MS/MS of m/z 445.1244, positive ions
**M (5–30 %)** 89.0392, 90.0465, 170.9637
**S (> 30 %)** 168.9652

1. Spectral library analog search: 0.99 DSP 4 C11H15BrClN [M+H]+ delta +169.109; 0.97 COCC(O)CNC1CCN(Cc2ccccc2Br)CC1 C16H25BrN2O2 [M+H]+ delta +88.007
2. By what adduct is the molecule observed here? [M+H]+
3. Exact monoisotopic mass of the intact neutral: 444.1161
4. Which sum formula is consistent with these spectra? C21H25BrN4O2
5. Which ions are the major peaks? 168.9652 C7H6Br+; 90.0465 C7H6+; 89.0392 C7H5+
6. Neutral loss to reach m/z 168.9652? C14H20N4O2
7. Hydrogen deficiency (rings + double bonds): 11
8. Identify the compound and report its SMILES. C(c1cccc(Br)c1)n1nc(C)c(C(=O)N2CCC3(CC2)CNC(=O)C3)c1C
9. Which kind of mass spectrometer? Bruker timsTOF Pro 2
10. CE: 60 eV
11. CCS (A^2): 210.0
